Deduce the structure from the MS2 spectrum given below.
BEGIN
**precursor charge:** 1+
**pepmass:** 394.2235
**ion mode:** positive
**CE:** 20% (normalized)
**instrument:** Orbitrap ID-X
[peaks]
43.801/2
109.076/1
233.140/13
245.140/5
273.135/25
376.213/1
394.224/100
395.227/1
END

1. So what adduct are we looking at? [M+H]+
2. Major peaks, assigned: 273.135 C14H17N4O2+; 245.140 C13H17N4O+; 233.140 C12H17N4O+
3. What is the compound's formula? C22H27N5O2
4. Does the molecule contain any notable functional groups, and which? amide, benzene ring, pyrazole, pyrimidine
5. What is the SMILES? CCCc1cc(=O)n(CC(=O)NCCc2ccccc2)c(-n2nc(C)cc2C)n1
